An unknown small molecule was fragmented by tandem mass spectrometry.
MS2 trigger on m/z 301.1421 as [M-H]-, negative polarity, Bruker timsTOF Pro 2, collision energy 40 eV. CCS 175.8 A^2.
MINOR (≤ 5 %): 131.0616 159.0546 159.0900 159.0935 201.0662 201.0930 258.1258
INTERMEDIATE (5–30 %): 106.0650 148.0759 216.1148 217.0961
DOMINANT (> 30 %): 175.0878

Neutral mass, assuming [M-H]-: 301.1421 + 1.0073 = 302.1494 Da.
Formula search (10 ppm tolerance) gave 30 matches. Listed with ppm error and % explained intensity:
C14H18N6O2 +0.8 ppm, 100%
C9H19ClN10 +3.7 ppm, 92%
C12H17F3N6 +8.9 ppm, 97%
Assigned: C14H18N6O2; ppm error +0.8; rings + double bonds 9.
With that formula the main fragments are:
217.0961 C12H13N2O2-, loss of C2H4N4
201.0662 C11H9N2O2-, loss of C3H8N4
175.0878 C10H11N2O-, loss of C4H6N4O
148.0759 C9H10NO-, loss of C5H7N5O
106.0650 C7H8N-, loss of C7H9N5O2
Observed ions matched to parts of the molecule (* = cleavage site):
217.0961 *C(C)NC(=O)c1ccc(C)c(NC(C)=O)c1
175.0878 *Nc1cc(C(=O)NC(*)C)ccc1C
148.0759 *c1ccc(C)c(NC(C)=O)c1
106.0650 *Nc1cc(*)ccc1C
The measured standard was 3-acetamido-4-methyl-N-[1-(1-methyl-1H-1,2,3,4-tetrazol-5-yl)ethyl]benzamide (C14H18N6O2), SMILES CC(=O)Nc1cc(C(=O)NC(C)c2nnnn2C)ccc1C.
